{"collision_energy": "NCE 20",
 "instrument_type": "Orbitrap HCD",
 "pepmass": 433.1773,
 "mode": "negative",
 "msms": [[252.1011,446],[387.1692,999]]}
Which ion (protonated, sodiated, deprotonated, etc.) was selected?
[M+HCOO]-
Q: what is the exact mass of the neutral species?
388.1787
Formula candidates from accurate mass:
C17H30ClN4O2P (-1.0 ppm), C24H24N2O3 (+1.0 ppm), C20H28F3O2P (+3.1 ppm), C22H29O4P (-3.2 ppm), C15H29N6O2PS (-5.0 ppm); 47 CHNOPSFCl formulas within 5 ppm
Neutral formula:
C24H24N2O3
Can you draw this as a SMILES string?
COc1ccc(NC(=O)C(Cc2ccccc2)NC(=O)c2ccc(C)cc2)cc1
